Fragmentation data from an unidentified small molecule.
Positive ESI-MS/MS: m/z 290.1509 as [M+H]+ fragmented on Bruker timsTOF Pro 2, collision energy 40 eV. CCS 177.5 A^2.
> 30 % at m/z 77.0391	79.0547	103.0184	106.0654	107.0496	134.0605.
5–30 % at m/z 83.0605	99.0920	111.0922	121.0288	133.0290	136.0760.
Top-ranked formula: C15H19N3O3
Identify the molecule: 4-[(3-butyl-1,2,4-oxadiazol-5-yl)methoxy]-N-methylbenzamide
Which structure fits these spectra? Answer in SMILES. O(Cc1nc(CCCC)no1)c1ccc(C(=O)NC)cc1
